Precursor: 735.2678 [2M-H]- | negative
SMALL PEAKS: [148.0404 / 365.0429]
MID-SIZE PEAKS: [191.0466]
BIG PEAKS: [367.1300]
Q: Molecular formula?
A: C20H20N2O5
Q: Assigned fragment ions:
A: 367.1300 C20H19N2O5-; 191.0466 C9H7N2O3-
Q: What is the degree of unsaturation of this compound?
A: 12
Q: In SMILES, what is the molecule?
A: Cc1cccc(CC(CNC(=O)c2ccc3c(c2)OCC(=O)N3)C(=O)O)c1
Q: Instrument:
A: Bruker timsTOF Pro 2
Q: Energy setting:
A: 20/40/60 eV combined
Q: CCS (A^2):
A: 264.5
